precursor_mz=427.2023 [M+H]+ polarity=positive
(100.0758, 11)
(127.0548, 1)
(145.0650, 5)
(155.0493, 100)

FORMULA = C27H26N2O3
DIAGNOSTIC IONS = 100.0758 = methylene-morpholinium
CLASS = Indoles and derivatives / Naphthoylindoles
SMILES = Cc1c(C(=O)c2cccc3ccccc23)c2cccc3c2n1C(CN1CCOCC1)CO3
INSTRUMENT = Orbitrap ID-X
COLLISION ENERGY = NCE 45
